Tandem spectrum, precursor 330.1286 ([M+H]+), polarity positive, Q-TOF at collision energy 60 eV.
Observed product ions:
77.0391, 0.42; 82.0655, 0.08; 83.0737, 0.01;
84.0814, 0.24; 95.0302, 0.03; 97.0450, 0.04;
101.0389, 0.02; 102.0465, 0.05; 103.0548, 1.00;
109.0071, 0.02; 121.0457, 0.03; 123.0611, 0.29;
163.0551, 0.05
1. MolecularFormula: C14H20FN3O3S
2. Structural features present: amide; sulfonamide; benzene ring; piperidine; aryl fluoride
3. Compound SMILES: CC(NC(=O)C1CCN(S(N)(=O)=O)CC1)c1cccc(F)c1
